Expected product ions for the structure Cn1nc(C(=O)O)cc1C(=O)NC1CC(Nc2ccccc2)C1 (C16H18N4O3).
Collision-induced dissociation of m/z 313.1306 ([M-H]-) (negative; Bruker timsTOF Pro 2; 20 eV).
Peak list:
strong (>30%): 125.0361 [C5H5N2O2-] 313.1305 [C16H17N4O3-]
medium (5-30%): 81.0462 [C4H5N2-] 269.1405 [C15H17N4O-]
weak (<5%): 110.0126 [C4H2N2O2-] 124.0507 [C5H6N3O-] 168.0402 [C6H6N3O3-] 269.1281
Collision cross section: 181.6
